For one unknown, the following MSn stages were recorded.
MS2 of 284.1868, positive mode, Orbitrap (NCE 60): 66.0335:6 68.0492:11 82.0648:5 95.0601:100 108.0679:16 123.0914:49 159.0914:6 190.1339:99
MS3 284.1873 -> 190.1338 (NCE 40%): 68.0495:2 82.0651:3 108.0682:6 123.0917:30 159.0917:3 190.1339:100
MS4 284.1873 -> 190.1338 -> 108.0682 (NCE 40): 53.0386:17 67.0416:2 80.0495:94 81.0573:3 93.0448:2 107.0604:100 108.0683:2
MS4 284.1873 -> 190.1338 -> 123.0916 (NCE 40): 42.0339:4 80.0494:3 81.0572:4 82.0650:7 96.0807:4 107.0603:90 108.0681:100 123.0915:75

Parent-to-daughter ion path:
C16H22N5+ -(C5H6N2)-> C11H16N3+ -(C5H8N)-> C6H8N2+
adduct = [M+H]+
formula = C16H21N5
smiles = c1(N(C)Cc2cn[nH]c2C)nc(C2CC2)nc2c1CCC2
